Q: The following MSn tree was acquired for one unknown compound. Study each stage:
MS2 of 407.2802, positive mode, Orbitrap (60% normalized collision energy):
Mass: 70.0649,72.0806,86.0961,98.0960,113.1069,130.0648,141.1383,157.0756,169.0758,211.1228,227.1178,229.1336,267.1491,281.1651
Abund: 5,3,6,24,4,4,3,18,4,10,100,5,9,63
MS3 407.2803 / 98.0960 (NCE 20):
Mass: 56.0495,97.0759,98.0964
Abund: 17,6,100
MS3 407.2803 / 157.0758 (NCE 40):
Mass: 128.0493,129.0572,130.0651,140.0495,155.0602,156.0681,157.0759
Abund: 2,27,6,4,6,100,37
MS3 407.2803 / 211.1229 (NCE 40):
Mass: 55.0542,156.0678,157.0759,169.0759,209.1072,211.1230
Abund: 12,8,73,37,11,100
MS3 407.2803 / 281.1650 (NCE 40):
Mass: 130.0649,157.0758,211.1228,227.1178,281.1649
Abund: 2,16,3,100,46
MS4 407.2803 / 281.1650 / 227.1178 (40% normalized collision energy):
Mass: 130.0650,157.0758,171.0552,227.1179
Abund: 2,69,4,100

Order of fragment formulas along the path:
C25H35N4O+, minus C19H23N3O gives C6H12N+
C25H35N4O+, minus C15H26N2O gives C10H9N2+
C25H35N4O+, minus C11H20N2O gives C14H15N2+
C25H35N4O+, minus C7H14N2 gives C18H21N2O+, minus C4H6 gives C14H15N2O+
adduct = [M+H]+
formula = C25H34N4O
smiles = CC(C)N1CCN(CC#CCOC2CCN(c3ccnc4ccccc34)CC2)CC1
